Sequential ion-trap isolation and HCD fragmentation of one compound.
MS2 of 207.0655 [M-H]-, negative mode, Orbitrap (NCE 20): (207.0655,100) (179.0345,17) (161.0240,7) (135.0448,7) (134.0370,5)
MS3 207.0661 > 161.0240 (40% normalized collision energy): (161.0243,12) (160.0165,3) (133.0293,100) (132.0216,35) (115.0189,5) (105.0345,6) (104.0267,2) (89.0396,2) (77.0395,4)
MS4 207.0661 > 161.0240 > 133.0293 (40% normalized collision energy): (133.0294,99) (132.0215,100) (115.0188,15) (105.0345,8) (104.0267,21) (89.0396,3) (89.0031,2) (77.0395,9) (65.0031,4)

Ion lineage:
C11H11O4- -(C2H6O)-> C9H5O3- -(CO)-> C8H5O2-
1. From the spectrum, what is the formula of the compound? C11H12O4
2. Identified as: Ethyl caffeate
3. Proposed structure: CCOC(=O)C=Cc1ccc(O)c(O)c1
4. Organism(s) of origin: Solanum melongena, Vincetoxicum shaanxiense, Ligularia veitchiana, Cichorium endivia, among others
